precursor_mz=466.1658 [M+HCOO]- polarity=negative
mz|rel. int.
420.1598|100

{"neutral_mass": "421.1671", "candidate_formulas": "C20H27N3O5S (+1.1 ppm), C21H23N7OS (-2.1 ppm), C18H29FNO7P (+2.4 ppm), C23H26F3NOS (-2.7 ppm); 72 CHNOPSFCl formulas within 5 ppm", "formula": "C20H27N3O5S", "groups": "amide; lactam; sulfonamide; benzene ring; piperidine", "smiles": "CC1Oc2ccc(S(=O)(=O)N3CCC(C(=O)NC4CCCC4)CC3)cc2NC1=O", "name": "N-cyclopentyl-1-[(2-methyl-3-oxo-3,4-dihydro-2H-1,4-benzoxazin-6-yl)sulfonyl]piperidine-4-carboxamide", "instrument": "Orbitrap ID-X", "collision_energy": "NCE 15%"}
